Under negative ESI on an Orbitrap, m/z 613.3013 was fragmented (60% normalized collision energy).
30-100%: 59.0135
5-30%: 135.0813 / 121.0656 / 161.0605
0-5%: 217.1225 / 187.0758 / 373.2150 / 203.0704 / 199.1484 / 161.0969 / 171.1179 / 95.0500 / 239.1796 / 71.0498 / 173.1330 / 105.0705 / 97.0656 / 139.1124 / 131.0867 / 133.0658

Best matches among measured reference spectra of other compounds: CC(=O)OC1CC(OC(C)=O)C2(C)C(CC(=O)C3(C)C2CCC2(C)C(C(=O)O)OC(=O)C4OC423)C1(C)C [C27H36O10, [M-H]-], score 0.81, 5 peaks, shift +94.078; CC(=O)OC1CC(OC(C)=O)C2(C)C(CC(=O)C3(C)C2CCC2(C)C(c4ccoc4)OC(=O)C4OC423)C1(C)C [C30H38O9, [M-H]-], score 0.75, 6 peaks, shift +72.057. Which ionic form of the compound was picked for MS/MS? [M+HCOO]-. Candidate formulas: C20H47Cl2FN8O5 (+0.1 ppm), C33H44O8 (-0.9 ppm), C26H49F5O3S2 (-2.2 ppm); 155 CHNOPSFCl formulas within 5 ppm. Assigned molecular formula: C33H44O8. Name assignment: helvolic acid. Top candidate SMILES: CC(=O)OC1CC2(C)C(CCC3C4(C)C=CC(=O)C(C)C4C(OC(C)=O)C(=O)C32C)C1=C(CCC=C(C)C)C(=O)O.
